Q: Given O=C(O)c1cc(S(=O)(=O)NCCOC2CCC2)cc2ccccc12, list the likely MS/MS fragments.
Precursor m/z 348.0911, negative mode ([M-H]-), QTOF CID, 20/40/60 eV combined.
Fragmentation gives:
m/z = 64.9700 142.0668 143.0505 178.0547 191.0171 206.0285 250.0546 304.1018 348.0912
Abundance = 3 3 3 46 4 9 100 44 19
ion = [HO2S-] - [C10H7O-] [C6H12NO3S-] [C10H7O2S-] [C10H8NO2S-] [C12H12NO3S-] [C16H18NO3S-] [C17H18NO5S-]
